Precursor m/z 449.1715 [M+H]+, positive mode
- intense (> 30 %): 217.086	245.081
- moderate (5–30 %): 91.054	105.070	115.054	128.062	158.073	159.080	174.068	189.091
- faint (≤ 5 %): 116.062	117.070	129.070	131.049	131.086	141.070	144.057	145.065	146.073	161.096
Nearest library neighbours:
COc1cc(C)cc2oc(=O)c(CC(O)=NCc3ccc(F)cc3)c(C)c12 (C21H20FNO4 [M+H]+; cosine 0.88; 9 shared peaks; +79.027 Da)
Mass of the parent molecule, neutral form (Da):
448.1634
Based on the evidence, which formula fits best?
C25H24N2O6
Assign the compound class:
Carboxylic acids and derivatives
Proposed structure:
COc1cc(C)cc2oc(=O)c(CC(=O)NC(Cc3c[nH]c4ccccc34)C(=O)O)c(C)c12
Chemical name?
EiM07-29535
Which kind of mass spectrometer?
Orbitrap ID-X, MSn scans merged into one pseudo-MS2
Which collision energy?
stepped or merged NCE 15/20/40/60
